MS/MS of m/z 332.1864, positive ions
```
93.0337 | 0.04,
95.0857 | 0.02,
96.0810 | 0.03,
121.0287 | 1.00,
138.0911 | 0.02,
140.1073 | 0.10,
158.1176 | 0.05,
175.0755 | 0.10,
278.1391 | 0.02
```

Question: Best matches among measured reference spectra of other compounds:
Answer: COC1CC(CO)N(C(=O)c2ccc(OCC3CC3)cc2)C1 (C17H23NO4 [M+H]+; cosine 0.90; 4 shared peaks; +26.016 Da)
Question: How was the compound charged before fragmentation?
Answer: [M+H]+
Question: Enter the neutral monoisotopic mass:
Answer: 331.1784
Question: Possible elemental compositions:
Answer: C19H25NO4 (+2.3 ppm), C14H26ClN5O2 (+4.9 ppm), C14H23F2N5O2 (-8.6 ppm); 26 CHNOPSFCl formulas within 10 ppm
Question: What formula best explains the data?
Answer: C19H25NO4
Question: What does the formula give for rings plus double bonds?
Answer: 8
Question: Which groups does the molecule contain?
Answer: carboxylic acid; amide; benzene ring
Question: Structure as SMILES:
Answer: C1CN(C(=O)c2ccc(OCC3CC3)cc2)CCCC1CC(=O)O
Question: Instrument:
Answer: Bruker timsTOF Pro 2
Question: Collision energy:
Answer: 40 eV
Question: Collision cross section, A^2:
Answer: 186.4
